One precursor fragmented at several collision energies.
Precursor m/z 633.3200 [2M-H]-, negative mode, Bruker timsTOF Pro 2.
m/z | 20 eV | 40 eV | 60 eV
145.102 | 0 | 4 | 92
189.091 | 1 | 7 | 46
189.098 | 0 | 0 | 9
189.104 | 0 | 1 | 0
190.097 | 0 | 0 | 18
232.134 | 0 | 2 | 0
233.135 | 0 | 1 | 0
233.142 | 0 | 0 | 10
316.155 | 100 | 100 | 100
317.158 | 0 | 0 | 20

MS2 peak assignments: 316.155 C18H22NO4-; 189.091 C12H13O2-; 145.102 C11H13-
Which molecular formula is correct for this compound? C18H23NO4
Structure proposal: c1ccc2c(c1)C(C)(C(=O)N1CCOC(CC(=O)O)C1)CCC2
